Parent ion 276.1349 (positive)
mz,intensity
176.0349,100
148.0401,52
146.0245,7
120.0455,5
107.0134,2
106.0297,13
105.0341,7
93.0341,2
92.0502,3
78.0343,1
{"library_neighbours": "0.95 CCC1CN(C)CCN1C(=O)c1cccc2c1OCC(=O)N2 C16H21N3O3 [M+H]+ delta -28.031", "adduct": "[M+H]+", "neutral_mass": "275.1270", "candidate_formulas": "C14H17N3O3 (+2.3 ppm), C11H21ClF3NO (+4.5 ppm), C8H19F2N3O5 (-6.0 ppm), C14H17F4N (-7.6 ppm); 17 CHNOPSFCl formulas within 10 ppm", "formula": "C14H17N3O3", "fragments": "176.0349 C9H6NO3+; 148.0401 C8H6NO2+; 146.0245 C8H4NO2+; 120.0455 C7H6NO+; 106.0297 C6H4NO+; 105.0341 C7H5O+", "diagnostic_ions": "105.0341 = benzoyl", "smiles": "CC1CN(C(=O)c2cccc3c2OCC(=O)N3)CCN1", "instrument": "Bruker timsTOF Pro 2", "collision_energy": "40 eV", "ccs": "165.0"}
